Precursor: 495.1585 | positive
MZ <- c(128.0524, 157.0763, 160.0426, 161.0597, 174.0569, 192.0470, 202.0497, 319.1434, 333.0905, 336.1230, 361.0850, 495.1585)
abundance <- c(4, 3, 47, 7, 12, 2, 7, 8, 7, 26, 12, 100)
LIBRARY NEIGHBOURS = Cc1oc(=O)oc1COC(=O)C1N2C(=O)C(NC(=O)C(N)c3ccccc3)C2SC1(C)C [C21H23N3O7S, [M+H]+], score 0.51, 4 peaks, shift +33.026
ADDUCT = [M+H]+
FORMULA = C26H26N2O6S
PRECURSOR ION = C26H27N2O6S+
GROUPS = carboxylic acid, ester, amide, lactam, thioether, benzene ring
NAME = Carindacillin
SMILES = CC1(C)SC2C(NC(=O)C(C(=O)Oc3ccc4c(c3)CCC4)c3ccccc3)C(=O)N2C1C(=O)O
INSTRUMENT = Orbitrap ID-X
COLLISION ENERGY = 20% (normalized)
